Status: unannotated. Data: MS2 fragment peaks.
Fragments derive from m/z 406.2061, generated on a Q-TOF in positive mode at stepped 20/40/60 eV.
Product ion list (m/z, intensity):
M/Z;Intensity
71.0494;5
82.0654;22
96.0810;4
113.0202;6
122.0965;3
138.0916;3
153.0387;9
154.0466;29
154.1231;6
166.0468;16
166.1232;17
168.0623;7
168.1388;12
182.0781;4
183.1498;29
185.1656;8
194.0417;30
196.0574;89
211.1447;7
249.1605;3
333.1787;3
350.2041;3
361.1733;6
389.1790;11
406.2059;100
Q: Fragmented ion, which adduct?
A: [M+H]+
Q: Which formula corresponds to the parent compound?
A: C20H25F2N5O2
Q: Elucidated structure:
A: Cc1c(C(=O)N2CCC(C3OCCCC3N)CC2)nnn1-c1ccc(F)c(F)c1
